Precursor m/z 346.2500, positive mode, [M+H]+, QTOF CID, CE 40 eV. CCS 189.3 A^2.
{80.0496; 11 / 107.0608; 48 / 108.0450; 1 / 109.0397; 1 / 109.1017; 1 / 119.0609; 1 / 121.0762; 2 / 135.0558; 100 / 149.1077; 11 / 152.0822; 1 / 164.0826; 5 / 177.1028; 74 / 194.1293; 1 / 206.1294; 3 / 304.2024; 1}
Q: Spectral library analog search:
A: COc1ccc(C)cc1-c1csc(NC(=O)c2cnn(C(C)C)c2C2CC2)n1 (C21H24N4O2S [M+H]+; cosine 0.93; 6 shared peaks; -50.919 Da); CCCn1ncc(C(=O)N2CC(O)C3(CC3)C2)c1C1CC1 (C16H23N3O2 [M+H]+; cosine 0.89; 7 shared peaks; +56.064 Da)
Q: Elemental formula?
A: C20H31N3O2
Q: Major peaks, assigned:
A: 177.1028 C10H13N2O+, 135.0558 C7H7N2O+, 107.0608 C6H7N2+
Q: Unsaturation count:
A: 7
Q: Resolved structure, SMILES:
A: CC(C)C1N(C(=O)c2cnn(C(C)C)c2C2CC2)CC12CCOCC2
